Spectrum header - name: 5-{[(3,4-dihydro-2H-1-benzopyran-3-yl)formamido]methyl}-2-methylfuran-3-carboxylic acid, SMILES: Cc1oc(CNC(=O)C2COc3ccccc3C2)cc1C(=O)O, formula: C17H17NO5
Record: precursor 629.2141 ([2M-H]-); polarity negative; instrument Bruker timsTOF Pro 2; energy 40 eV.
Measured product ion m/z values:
> 30 %:
110.060, 314.103
5–30 %:
176.071, 270.114
≤ 5 %:
159.045, 164.071
CCS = 252.0
